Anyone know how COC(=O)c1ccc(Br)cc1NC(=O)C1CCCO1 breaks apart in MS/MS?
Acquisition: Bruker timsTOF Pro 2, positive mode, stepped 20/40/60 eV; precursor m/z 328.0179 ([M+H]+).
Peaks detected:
71.050(87) C4H7O+,142.949(2),169.961(3) C6H5BrN+,170.061(2) C11H8NO+,197.955(27) C7H5BrNO+
209.955(2) C8H5BrNO+,225.950(3) C8H5BrNO2+,229.982(12) C8H9BrNO2+,249.989(3) C11H9BrNO+,277.982(2) C12H9BrNO2+
295.992(100) C12H11BrNO3+
